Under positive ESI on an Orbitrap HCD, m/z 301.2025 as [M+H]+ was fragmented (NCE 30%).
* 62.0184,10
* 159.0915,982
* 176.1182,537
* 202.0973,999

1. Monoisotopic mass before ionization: 300.1950
2. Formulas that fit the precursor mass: C17H24N4O (+0.7 ppm), C17H32S2 (+2.3 ppm), C14H25FN4O2 (-3.1 ppm), C15H29N2O2P (-4.8 ppm); 5 CHNOPSFCl formulas within 5 ppm
3. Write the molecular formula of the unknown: C17H24N4O
4. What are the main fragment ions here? 202.0973 C11H12N3O+, 176.1182 C10H14N3+, 159.0915 C10H11N2+
5. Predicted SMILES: C1(CNC(=O)NCc2nc3cc(C)ccc3n2C)CCCC1
